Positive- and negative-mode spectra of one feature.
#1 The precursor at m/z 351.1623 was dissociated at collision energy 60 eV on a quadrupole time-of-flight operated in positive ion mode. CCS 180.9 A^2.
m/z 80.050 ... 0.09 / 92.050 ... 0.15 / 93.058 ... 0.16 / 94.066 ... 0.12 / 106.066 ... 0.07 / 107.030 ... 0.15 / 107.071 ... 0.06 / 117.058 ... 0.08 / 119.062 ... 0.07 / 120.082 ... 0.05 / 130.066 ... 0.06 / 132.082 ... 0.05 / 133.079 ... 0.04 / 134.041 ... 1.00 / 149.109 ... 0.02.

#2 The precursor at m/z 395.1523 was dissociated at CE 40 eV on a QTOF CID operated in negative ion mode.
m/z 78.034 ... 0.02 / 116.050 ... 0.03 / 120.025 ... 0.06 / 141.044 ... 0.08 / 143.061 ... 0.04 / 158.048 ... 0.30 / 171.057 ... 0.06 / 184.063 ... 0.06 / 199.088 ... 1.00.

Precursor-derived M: 350.1550 from 351.1623 as [M+H]+; 350.1541 from 395.1523 as [M+HCOO]-.
Q: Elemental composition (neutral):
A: C20H19FN4O
Q: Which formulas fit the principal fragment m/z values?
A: from the [M+H]+ precursor, 134.041 C8H5FN+; 107.030 C7H4F+; 94.066 C6H8N+
Q: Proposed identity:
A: 4-({[(2S,3R)-1-cyclopropyl-5-oxo-2-(pyridin-3-yl)pyrrolidin-3-yl]amino}methyl)-2-fluorobenzonitrile
Q: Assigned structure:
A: N#Cc1ccc(CNC2CC(=O)N(C3CC3)C2c2cccnc2)cc1F
